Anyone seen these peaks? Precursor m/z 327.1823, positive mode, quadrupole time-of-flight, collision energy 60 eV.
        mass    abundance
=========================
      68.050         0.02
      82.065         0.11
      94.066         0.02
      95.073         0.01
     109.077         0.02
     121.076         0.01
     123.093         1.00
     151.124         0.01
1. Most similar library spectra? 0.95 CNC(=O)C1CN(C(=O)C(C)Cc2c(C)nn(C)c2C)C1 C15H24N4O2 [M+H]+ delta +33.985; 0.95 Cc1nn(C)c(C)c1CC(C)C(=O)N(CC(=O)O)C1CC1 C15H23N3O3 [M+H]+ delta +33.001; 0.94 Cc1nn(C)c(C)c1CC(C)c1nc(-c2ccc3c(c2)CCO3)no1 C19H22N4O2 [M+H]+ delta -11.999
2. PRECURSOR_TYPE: [M+H]+
3. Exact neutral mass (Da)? 326.1743
4. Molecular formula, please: C18H22N4O2
5. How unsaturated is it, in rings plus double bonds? 10
6. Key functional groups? methoxy, benzene ring, pyrazole
7. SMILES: COc1cccc(-c2noc(C(C)Cc3c(C)nn(C)c3C)n2)c1
